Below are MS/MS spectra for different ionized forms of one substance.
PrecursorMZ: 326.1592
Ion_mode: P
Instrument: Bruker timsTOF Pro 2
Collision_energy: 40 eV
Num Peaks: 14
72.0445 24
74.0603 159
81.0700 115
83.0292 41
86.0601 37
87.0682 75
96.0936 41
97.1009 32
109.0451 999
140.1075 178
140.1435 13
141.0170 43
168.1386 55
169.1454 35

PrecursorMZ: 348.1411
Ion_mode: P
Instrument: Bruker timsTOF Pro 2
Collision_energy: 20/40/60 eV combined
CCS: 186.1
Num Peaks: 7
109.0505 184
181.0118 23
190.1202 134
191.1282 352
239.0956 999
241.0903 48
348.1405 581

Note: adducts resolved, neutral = 325.1519 from 326.1592 as [M+H]+, 325.1519 from 348.1411 as [M+Na]+.
{"formula": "C17H24FNO2S", "fragments": "from the [M+H]+ precursor, 140.1075 C8H14NO+, 109.0451 C7H6F+, 87.0682 C4H9NO+, 81.0700 C6H9+, 74.0603 C3H8NO+", "smiles": "CC(C(=O)NCC1CCCCC1)S(=O)Cc1ccccc1F"}
